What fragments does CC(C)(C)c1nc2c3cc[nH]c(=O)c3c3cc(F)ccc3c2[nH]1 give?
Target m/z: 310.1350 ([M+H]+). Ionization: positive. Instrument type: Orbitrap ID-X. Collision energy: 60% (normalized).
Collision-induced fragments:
41.0387/2 C3H5+|57.0699/28 C4H9+|199.0667/3|200.0507/15|209.0511/3|
227.0618/9|236.0621/36 C14H7FN3+|254.0726/53 C14H9FN3O+|267.0805/5|280.0884/47 C16H11FN3O+|
292.1248/4 C18H15FN3+|294.1041/100 C17H13FN3O+|295.1119/46 C17H14FN3O+|310.1352/18 C18H17FN3O+
